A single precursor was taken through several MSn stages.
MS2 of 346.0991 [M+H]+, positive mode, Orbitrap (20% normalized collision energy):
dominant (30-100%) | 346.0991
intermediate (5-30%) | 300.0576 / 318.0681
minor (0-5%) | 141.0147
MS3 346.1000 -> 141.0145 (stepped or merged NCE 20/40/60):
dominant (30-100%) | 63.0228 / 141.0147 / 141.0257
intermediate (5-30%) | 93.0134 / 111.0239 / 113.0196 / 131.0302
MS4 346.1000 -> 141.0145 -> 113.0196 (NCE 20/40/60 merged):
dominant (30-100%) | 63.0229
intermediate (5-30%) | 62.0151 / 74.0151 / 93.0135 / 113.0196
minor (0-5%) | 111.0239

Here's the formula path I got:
C17H14F2N3O3+ -(C10H11N3O2)-> C7H3F2O+ -(CO)-> C6H3F2+
Formula	C17H13F2N3O3
Smiles	CCOC(=O)c1cnn2ccc(NC(=O)c3c(F)cccc3F)cc12
